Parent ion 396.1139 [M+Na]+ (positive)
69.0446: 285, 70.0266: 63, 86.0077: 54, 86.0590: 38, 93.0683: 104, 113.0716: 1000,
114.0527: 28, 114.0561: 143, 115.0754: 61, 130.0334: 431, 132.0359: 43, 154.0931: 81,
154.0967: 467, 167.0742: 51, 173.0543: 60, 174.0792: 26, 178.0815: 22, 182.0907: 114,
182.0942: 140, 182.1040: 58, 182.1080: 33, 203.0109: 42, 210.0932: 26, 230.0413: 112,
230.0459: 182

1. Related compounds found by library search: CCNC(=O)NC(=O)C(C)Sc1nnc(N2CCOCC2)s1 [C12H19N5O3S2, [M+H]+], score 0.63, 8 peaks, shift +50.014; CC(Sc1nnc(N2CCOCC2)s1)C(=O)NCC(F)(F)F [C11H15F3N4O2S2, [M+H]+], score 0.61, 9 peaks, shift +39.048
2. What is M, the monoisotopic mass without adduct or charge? 373.1242
3. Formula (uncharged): C14H23N5O3S2
4. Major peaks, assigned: 230.0413 C8H12N3OS2+; 114.0561 C5H8NO2+; 113.0716 C5H9N2O+; 86.0077 C3H4NS+; 69.0446 C3H5N2+
5. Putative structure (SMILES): CC(Sc1nnc(N2CCOCC2)s1)C(=O)NC(=O)NC(C)(C)C
6. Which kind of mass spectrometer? Bruker timsTOF Pro 2
7. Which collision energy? 60 eV
8. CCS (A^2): 197.6
